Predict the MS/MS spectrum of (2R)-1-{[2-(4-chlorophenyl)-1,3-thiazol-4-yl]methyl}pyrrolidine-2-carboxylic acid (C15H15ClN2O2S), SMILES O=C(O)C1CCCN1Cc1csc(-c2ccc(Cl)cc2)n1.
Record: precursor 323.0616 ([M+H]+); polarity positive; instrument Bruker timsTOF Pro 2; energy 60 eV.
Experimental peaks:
- 30-100%: 70.997	138.011
- 5-30%: 111.000 [C6H4Cl+]	146.019	207.999 [C10H7ClNS+]
- 0-5%: 102.035	173.031 [C10H7NS+]	180.988
